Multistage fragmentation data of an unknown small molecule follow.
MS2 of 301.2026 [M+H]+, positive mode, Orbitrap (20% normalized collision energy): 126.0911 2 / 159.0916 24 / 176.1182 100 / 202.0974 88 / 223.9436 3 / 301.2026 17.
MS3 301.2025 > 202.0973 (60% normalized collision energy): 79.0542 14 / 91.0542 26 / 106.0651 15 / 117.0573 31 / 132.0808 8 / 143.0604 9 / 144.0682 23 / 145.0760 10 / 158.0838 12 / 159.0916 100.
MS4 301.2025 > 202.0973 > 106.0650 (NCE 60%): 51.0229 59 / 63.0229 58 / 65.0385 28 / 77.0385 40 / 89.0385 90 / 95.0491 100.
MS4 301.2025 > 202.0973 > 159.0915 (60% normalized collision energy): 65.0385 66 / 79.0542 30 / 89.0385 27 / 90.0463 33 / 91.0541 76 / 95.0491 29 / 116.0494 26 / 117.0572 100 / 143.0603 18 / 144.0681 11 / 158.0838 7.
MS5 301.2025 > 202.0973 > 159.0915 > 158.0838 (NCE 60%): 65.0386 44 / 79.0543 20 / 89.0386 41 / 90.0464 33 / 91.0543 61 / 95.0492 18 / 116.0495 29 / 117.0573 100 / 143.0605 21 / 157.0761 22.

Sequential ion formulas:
C17H25N4O+ -(C6H13N)-> C11H12N3O+ -(C4H4N2O)-> C7H8N+
C17H25N4O+ -(C6H13N)-> C11H12N3O+ -(CHNO)-> C10H11N2+ -(H)-> C10H10N2+
1. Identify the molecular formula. C17H24N4O
2. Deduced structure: Cc1ccc2c(c1)nc(CNC(=O)NCC1CCCC1)n2C
